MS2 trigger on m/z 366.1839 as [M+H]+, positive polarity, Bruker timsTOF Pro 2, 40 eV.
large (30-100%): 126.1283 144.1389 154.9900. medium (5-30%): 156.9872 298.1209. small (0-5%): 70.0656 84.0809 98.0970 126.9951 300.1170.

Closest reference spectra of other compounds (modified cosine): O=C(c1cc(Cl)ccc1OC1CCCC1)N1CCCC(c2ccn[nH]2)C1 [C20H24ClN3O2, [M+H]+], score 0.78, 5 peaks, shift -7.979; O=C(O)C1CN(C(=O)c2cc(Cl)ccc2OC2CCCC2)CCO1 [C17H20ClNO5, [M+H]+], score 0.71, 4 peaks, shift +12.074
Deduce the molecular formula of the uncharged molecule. C20H28ClNO3
Report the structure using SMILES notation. CCCC1(CO)CCN(C(=O)c2cc(Cl)ccc2OC2CCCC2)C1
